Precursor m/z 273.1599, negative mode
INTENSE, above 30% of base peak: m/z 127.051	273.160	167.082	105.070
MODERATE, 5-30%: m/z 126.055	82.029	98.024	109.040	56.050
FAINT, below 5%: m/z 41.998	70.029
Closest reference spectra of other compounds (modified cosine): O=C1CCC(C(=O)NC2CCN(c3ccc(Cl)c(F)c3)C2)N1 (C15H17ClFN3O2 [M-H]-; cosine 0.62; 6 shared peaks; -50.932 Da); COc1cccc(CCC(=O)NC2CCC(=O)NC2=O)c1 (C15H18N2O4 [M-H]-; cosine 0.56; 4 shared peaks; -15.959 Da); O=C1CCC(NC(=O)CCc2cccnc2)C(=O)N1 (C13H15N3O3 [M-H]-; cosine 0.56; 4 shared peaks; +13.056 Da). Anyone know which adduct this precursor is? [M-H]-. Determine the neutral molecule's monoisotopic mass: 274.1681. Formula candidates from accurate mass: C11H23ClN6 (-0.4 ppm), C11H22F4N2O (+1.3 ppm), C9H19FN8O (+2.2 ppm), C16H22N2O2 (-3.5 ppm). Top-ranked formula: C16H22N2O2. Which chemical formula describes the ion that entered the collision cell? C16H21N2O2-. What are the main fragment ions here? 167.082 C8H11N2O2-; 127.051 C5H7N2O2-; 126.055 C6H8NO2-; 105.070 C8H9-; 82.029 C4H4NO-. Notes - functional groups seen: amide; lactam; benzene ring. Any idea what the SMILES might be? Cc1ccccc1CC(C)(C)NC(=O)C1CCC(=O)N1. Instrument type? Orbitrap ID-X. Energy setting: stepped or merged NCE 20/30/60.
